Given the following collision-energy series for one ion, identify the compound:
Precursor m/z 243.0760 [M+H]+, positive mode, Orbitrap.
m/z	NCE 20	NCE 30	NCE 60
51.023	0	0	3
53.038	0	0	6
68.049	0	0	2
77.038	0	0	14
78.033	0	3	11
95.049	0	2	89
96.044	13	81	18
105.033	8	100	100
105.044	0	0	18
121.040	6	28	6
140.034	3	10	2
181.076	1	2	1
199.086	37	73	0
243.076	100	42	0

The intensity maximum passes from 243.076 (C13H11N2O3+) at low energy to 105.033 (C7H5O+) at high energy.
Question: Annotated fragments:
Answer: 199.086 C12H11N2O+; 121.040 C6H5N2O+; 105.044 C6H5N2+; 105.033 C7H5O+; 96.044 C5H6NO+; 78.033 C5H4N+; 77.038 C6H5+
Question: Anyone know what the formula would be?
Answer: C13H10N2O3
Question: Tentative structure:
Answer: OC(=O)c1ccncc1NC(=O)c1ccccc1
